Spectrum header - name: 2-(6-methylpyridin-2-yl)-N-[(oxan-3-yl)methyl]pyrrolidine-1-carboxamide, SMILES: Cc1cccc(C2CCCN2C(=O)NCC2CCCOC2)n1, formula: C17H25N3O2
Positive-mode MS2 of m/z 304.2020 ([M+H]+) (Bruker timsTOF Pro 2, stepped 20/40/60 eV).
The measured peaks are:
        m/z intensité %
     70.065           4
     94.066          32
    106.066           2
    107.074           4
    120.082           2
    130.066           3
    131.074          17
    132.081          12
    133.088           7
    134.097          19
    144.081           5
    146.097          18
    163.124         100
    189.103          36
    304.202          19
Collision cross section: 172.9
